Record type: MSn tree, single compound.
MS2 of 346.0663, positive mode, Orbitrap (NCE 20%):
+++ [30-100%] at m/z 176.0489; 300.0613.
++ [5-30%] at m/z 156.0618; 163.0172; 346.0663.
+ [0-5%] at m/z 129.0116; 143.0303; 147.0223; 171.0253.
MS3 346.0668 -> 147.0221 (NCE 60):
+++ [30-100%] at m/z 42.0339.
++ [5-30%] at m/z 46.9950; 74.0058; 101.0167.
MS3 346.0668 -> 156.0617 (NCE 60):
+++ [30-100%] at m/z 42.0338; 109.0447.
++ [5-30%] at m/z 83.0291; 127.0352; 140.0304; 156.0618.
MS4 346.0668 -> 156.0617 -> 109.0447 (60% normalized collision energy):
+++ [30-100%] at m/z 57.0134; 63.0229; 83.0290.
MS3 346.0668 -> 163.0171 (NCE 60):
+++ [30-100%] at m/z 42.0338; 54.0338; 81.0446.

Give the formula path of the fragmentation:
C13H14F2N3O4S+ -(C9H7F2NO2)-> C4H7N2O2S+
C13H14F2N3O4S+ -(C5H6N2O4S)-> C8H8F2N+ -(CH2FN)-> C7H6F+
adduct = [M+H]+
formula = C13H13F2N3O4S
smiles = CN(C(C(=O)O)c1c(F)cccc1F)S(=O)(=O)c1cn(C)cn1
